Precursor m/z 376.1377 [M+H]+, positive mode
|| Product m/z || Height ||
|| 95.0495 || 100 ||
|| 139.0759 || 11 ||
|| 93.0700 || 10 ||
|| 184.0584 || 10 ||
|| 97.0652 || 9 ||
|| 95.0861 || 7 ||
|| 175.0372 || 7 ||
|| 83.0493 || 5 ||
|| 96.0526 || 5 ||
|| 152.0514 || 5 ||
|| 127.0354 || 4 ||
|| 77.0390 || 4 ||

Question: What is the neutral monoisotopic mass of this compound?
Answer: 375.1294
Question: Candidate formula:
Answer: C17H20F3NO5
Question: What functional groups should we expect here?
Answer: carboxylic acid, amide, benzene ring, trifluoromethyl
Question: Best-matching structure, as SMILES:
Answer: O=C(COc1ccccc1C(F)(F)F)NCC(C(=O)O)C1CCOCC1
Question: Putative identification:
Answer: 2-(oxan-4-yl)-3-{2-[2-(trifluoromethyl)phenoxy]acetamido}propanoic acid
Question: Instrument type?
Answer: Bruker timsTOF Pro 2
Question: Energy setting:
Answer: 40 eV
Question: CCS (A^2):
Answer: 180.6
